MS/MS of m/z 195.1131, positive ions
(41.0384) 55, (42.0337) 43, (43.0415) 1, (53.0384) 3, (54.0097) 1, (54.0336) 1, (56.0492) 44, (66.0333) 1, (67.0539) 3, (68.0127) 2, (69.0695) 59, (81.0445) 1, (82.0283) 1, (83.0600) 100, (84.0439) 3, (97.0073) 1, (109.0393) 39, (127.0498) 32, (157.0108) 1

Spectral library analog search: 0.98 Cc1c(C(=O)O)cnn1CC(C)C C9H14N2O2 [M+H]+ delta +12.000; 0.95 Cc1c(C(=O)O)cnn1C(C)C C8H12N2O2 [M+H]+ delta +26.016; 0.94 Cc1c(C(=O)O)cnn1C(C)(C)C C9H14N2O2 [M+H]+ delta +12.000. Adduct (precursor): [M+H]+. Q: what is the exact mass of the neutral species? 194.1055. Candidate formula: C10H14N2O2. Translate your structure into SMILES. Cc1c(C(=O)O)cnn1C1CCCC1. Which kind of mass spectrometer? Orbitrap ID-X. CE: NCE 60.
